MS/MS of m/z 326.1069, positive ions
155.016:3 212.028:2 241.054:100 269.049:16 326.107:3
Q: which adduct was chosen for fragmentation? [M+H]+. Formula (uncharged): C16H15N5OS. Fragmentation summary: 269.049 C13H9N4OS+; 241.054 C12H9N4S+. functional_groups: amide, pyridine, thiophene, pyrimidine. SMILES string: O=C(CNc1nc(-c2ccccn2)nc2sccc12)NC1CC1. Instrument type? Orbitrap ID-X. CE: NCE 30%.
